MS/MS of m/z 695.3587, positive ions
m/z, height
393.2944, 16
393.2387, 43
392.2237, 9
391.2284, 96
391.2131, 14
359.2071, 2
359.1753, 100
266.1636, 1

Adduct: [2M+Na]+
Formula: C21H24N2O2
Instrument: Bruker timsTOF Pro 2
Collision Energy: 60 eV
Ccs: 270.0
